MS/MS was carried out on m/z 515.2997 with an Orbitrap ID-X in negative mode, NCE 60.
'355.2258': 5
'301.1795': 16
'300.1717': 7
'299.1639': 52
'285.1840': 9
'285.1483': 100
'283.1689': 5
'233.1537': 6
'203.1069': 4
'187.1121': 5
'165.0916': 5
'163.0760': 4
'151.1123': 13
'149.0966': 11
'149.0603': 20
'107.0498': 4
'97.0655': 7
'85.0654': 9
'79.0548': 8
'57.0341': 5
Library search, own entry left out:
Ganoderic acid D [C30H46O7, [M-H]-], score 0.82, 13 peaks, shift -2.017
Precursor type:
[M-H]-
Suggest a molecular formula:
C30H44O7
Which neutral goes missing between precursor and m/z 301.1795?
C11H18O4
Note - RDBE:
9
Groups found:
carboxylic acid, ketone, alcohol, steroid-type tetracycle
Deduced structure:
CC(CC(=O)CC(C)C1CC(O)C2(C)C3=C(C(=O)CC12C)C1(C)CCC(=O)C(C)(C)C1CC3O)C(=O)O
What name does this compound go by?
Ganoderic acid A
Producer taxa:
Ganoderma lucidum, Ganoderma sinense
